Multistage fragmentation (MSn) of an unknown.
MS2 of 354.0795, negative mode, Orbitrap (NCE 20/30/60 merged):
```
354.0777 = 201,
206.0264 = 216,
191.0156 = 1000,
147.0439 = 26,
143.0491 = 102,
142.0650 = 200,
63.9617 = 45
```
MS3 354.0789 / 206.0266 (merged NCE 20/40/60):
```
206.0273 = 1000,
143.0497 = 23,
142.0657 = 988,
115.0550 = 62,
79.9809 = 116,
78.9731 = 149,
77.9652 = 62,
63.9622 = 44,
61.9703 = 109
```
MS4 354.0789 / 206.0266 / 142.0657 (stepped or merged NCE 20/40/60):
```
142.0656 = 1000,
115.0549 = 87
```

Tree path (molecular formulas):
C19H16NO4S-, minus C9H8O2 gives C10H8NO2S-
Name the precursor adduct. [M-H]-. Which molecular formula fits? C19H17NO4S. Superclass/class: Organic acids and derivatives > Carboxylic acids and derivatives > Amino acids, peptides, and analogues. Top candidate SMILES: O=C(O)C(Cc1ccccc1)NS(=O)(=O)c1ccc2ccccc2c1.
